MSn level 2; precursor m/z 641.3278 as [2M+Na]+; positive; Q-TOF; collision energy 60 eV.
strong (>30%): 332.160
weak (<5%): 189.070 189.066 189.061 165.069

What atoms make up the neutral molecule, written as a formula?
C15H23N3O4
Give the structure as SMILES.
CC1CN(C(=O)C(=O)Nc2cc(C(C)(C)C)on2)CC(C)O1
Structure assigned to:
N-(5-tert-butyl-1,2-oxazol-3-yl)-2-(2,6-dimethylmorpholin-4-yl)-2-oxoacetamide
